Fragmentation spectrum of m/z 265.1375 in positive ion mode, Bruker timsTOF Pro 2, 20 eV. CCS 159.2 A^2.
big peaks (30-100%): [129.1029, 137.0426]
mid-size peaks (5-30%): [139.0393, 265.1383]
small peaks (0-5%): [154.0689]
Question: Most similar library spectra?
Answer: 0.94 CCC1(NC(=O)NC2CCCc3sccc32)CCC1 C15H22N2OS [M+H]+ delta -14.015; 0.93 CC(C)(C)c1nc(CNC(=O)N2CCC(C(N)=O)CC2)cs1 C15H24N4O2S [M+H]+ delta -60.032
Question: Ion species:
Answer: [M+H]+
Question: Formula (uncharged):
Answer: C14H20N2OS
Question: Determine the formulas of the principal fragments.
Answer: 154.0689 C8H12NS+, 137.0426 C8H9S+, 129.1029 C6H13N2O+
Question: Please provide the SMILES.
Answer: CC1(NC(=O)NC2CCCc3sccc32)CCC1
